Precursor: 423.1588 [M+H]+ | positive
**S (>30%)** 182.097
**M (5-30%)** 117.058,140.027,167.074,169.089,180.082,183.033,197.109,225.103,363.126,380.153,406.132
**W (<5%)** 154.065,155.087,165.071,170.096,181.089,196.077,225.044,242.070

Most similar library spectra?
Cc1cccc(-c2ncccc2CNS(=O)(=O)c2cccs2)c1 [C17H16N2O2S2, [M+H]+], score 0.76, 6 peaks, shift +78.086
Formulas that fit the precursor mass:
C23H23ClN4O2 (+1.3 ppm), C21H19FN6O3 (+3.0 ppm), C21H27FN2O2S2 (+4.1 ppm), C29H20F2O (+7.8 ppm), C19H26F4N2S2 (+9.9 ppm); 194 CHNOPSFCl formulas within 10 ppm
Formula:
C23H23ClN4O2
Assign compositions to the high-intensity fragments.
182.097 C13H12N+, 167.074 C12H9N+, 140.027 C7H7ClN+
Please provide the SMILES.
NC(=O)NC(CC(=O)N1CC=C(c2c[nH]c3ccccc23)CC1)c1ccccc1Cl
Name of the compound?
[1-(2-chlorophenyl)-3-[4-(1H-indol-3-yl)-1,2,3,6-tetrahydropyridin-1-yl]-3-oxopropyl]urea
Instrument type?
Bruker timsTOF Pro 2
Energy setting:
stepped 20/40/60 eV
CCS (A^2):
203.9
